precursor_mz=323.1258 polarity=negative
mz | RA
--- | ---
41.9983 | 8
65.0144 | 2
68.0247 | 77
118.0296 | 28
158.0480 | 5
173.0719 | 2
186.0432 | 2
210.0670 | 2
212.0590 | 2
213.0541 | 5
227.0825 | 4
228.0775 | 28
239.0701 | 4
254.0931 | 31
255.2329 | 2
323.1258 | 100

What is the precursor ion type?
[M-H]-
Formula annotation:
C16H16N6O2
PRECURSOR_FORMULA:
C16H15N6O2-
Which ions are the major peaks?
254.0931 C14H12N3O2-; 228.0775 C12H10N3O2-; 227.0825 C13H11N2O2-; 68.0247 C2H2N3-; 41.9983 CNO-
Index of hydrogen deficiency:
12
SMILES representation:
COc1ccccc1-c1cc(C(=O)N2CC(n3nccn3)C2)[nH]n1
Instrument:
Orbitrap ID-X, MSn scans merged into one pseudo-MS2
Energy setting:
merged NCE 20/30/40/60
